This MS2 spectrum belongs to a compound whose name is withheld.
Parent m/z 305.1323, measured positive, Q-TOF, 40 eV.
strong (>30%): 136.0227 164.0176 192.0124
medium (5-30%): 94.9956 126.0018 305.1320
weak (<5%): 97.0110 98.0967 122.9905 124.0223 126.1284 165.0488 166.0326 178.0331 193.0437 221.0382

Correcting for [M+H]+, the parent compound comes out at 305.1323 - 1.0073 = 304.1250 Da.
Taking C16H20N2O2S from the 42 candidates at 10 ppm (+1.6 ppm error, RDBE 8).
Candidate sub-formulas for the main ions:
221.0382 C10H9N2O2S+, loss of C6H12
192.0124 C9H6NO2S+, loss of C7H15N
166.0326 C8H8NOS+, loss of C8H13NO
164.0176 C8H6NOS+, loss of C8H15NO
136.0227 C7H6NS+, loss of C9H15NO2
Product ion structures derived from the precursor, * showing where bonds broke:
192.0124 *C(=O)c1coc(-c2csc(C)n2)c1
166.0326 *c1coc(-c2csc(C)n2)c1
164.0176 *c1coc(-c2csc(C)n2)c1
Spectrum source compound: Cc1nc(-c2cc(C(=O)N3CC(C(C)(C)C)C3)co2)cs1, C16H20N2O2S.
